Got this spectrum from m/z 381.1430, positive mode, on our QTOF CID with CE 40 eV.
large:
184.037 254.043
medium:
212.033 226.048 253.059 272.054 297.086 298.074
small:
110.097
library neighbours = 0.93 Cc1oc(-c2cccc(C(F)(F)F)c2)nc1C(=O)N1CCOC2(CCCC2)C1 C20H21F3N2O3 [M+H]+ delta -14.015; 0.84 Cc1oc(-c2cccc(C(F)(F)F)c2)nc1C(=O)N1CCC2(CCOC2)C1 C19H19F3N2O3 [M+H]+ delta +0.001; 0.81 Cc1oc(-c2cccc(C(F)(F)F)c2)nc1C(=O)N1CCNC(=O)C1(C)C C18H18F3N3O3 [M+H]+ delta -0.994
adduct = [M+H]+
neutral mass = 380.1348
formula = C19H19F3N2O3
smiles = Cc1oc(-c2cccc(C(F)(F)F)c2)nc1C(=O)N1CCOC2(CCC2)C1
